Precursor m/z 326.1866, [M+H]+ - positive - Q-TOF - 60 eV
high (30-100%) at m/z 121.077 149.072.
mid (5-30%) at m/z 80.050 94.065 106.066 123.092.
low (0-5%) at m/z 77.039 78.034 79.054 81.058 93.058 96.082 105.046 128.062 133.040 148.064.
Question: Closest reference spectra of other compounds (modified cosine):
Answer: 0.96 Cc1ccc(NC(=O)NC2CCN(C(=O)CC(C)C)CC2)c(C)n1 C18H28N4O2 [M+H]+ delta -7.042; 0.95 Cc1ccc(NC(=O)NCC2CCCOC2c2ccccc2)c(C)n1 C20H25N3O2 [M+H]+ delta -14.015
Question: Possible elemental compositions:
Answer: C19H23N3O2 (+0.9 ppm), C9H21F2N9O2 (+2.1 ppm), C11H28ClN7S (-6.8 ppm); 28 CHNOPSFCl formulas within 10 ppm
Question: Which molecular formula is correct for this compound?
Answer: C19H23N3O2
Question: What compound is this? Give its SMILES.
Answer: Cc1ccc(NC(=O)NCC2(c3ccccc3)CC(O)C2)c(C)n1
